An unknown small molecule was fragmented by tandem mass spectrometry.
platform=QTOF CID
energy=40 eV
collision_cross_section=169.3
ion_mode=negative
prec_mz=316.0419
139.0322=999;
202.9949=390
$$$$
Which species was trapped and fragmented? [M-H]-. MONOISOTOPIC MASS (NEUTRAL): 317.0489. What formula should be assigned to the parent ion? C13H15ClNO4S-. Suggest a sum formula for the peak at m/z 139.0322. C8H8Cl-. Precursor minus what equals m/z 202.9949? C5H7NO2. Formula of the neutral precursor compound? C13H16ClNO4S. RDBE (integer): 6. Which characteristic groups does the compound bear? carboxylic acid, sulfonamide, benzene ring, pyrrolidine, aryl chloride. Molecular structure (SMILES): Cc1cc(S(=O)(=O)N2CCCC2C(=O)O)c(C)cc1Cl.
